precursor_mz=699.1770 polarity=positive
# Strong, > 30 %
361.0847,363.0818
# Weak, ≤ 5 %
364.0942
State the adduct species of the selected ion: [2M+Na]+. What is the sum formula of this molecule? C15H16ClFN4O2. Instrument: Bruker timsTOF Pro 2. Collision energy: 20 eV. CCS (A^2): 267.9.
